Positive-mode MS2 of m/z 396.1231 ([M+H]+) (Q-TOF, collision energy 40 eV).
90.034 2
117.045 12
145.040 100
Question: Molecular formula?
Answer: C20H18ClN5O2
Question: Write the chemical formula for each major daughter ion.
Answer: 145.040 C8H5N2O+, 117.045 C7H5N2+
Question: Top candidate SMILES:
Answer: CCCN(Cc1nc2cc(Cl)ccc2c(=O)[nH]1)C(=O)c1ccn2ccnc2c1
